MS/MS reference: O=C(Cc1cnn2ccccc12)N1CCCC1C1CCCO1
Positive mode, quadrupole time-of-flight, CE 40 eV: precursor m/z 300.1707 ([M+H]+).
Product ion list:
INTENSE: m/z 131.0611 [C8H7N2+]
MODERATE: m/z 142.1237 [C8H16NO+] 104.0502 [C7H6N+] 159.0561 [C9H7N2O+] 124.1131 [C8H14N+]
FAINT: m/z 78.0345 [C5H4N+]
